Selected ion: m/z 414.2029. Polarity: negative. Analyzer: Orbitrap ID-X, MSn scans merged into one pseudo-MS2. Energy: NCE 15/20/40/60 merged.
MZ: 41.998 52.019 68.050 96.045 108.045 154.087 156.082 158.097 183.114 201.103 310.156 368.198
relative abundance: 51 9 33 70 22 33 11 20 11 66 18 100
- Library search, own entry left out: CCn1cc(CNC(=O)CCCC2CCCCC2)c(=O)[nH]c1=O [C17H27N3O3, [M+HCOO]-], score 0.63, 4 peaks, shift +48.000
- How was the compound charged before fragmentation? [M+HCOO]-
- Empirical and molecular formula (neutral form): C21H27N3O3
- Putative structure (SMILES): CCc1cccc2c(CC(=O)N3CCC4(CC3)NC(=O)C(CC)O4)c[nH]c12
